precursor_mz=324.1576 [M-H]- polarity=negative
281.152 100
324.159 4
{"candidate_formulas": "C8H20F5N7O (-0.2 ppm), C16H19N7O (-0.7 ppm), C15H29ClFNOS (+2.0 ppm), C18H28ClNS (+5.5 ppm), C20H23NO3 (-9.0 ppm); 31 CHNOPSFCl formulas within 10 ppm", "formula": "C16H19N7O", "fragments": "281.152 C15H17N6-", "neutral_losses": "CHNO (isocyanic acid) to 281.152", "smiles": "NC(=O)c1ncn(C2CCCN(Cc3cccc4cn[nH]c34)C2)n1", "instrument": "Bruker timsTOF Pro 2", "collision_energy": "20 eV", "ccs": "172.4"}
